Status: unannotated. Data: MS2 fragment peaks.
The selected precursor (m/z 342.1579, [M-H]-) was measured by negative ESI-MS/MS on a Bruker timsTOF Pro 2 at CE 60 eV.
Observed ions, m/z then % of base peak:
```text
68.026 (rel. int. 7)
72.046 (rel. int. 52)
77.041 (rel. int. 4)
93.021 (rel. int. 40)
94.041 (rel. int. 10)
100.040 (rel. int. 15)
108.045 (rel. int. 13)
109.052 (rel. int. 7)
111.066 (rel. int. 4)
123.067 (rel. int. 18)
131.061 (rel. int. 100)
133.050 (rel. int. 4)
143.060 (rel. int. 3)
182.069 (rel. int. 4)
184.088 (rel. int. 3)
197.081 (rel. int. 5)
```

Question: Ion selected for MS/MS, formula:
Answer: C17H20N5O3-
Question: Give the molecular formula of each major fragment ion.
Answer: 131.061 C8H7N2-, 123.067 C5H7N4-, 108.045 C6H6NO-, 100.040 C4H6NO2-, 72.046 C3H6NO-
Question: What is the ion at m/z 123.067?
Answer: C5H7N4-
Question: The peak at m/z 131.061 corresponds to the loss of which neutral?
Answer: C9H13N3O3
Question: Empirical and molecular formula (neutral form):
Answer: C17H21N5O3
Question: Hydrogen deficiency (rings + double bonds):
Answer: 10
Question: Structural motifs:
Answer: amide; benzene ring; morpholine
Question: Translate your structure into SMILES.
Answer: CNC(=O)CC(=O)N1CCOCC1c1ncnn1Cc1ccccc1
